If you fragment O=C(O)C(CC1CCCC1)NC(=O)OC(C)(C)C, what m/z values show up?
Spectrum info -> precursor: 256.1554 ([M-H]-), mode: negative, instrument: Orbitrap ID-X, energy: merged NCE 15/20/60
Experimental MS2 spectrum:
LARGE, >30%: 182.081 [C9H12NO3-]. MEDIUM, 5-30%: 108.081 [C7H10N-],41.998 [CNO-]. SMALL, <5%: 139.076 [C8H11O2-].
